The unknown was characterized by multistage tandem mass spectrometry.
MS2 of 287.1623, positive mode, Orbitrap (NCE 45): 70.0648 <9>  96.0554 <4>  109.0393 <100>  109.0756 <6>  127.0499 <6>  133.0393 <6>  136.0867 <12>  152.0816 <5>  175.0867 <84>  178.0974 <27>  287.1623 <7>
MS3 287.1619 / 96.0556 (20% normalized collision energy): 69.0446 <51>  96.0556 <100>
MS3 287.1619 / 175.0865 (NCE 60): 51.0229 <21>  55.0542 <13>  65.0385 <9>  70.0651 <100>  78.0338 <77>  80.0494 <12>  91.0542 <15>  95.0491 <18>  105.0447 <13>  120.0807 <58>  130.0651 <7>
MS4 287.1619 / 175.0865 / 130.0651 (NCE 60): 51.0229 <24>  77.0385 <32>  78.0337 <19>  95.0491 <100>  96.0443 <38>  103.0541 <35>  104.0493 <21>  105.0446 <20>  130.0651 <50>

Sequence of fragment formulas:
C14H19N6O+, minus C10H13N3O gives C4H6N3+
C14H19N6O+, minus C4H8N4 gives C10H11N2O+, minus CH3NO gives C9H8N+
adduct: [M+H]+
formula: C14H18N6O
smiles: Cn1ncc(CNC(=O)c2ccc(N3CCCC3)nc2)n1
